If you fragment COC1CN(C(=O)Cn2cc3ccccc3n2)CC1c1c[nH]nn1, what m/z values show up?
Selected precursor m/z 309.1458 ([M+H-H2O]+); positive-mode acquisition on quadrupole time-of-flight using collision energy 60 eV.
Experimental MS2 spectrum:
77.040	100	C6H5+
171.056	86	C10H7N2O+
110.072	61	C5H8N3+
131.061	48	C8H7N2+
124.051	20	C5H6N3O+
103.042	19
144.045	18	C9H6NO+
143.061	15	C9H7N2+
122.072	12	C6H8N3+
116.050	12	C8H6N+
95.025	10	C4H3N2O+
145.041	10
Ion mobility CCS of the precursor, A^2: 177.3
